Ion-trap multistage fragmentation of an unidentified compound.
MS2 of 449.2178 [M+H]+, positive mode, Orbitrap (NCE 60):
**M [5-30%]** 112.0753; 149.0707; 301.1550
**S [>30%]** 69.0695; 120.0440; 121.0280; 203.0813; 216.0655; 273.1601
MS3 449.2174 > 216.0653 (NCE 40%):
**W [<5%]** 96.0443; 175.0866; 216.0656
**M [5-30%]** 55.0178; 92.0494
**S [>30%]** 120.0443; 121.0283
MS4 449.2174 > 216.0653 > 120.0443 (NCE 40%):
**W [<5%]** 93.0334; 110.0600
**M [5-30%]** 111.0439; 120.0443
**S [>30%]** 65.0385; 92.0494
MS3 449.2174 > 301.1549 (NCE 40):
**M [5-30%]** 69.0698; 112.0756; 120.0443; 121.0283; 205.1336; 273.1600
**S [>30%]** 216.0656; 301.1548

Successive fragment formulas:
C25H29N4O4+ -(C13H19N3O)-> C12H10NO3+ -(C5H4O2)-> C7H6NO+
Q: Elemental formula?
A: C25H28N4O4
Q: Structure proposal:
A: o1nc(-c2ccccc2OC)nc1CCCC(=O)Nc1ccc(C(=O)N2CCCCC2)cc1
Q: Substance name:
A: 4-[3-(2-methoxyphenyl)-1,2,4-oxadiazol-5-yl]-N-[4-(piperidin-1-ylcarbonyl)phenyl]butanamide
